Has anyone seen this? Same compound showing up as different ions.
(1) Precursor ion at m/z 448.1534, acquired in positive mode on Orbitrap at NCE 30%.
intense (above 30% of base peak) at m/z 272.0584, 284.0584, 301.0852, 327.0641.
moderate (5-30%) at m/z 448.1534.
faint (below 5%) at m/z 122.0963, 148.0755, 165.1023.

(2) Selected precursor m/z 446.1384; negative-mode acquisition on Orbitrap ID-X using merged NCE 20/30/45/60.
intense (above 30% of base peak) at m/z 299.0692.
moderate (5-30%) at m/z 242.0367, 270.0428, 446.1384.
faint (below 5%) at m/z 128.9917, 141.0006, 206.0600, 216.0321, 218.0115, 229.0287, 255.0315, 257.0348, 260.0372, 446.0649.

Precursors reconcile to 447.1461 from 448.1534 as [M+H]+, 447.1457 from 446.1384 as [M-H]-.
1. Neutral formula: C24H22ClN5O2
2. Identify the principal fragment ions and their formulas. from the [M-H]- precursor, 299.0692 C15H12ClN4O-
3. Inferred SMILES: CCc1ccc(NC(=O)N2CCc3nc4cc(-c5ccccc5Cl)[nH]n4c(=O)c3C2)cc1
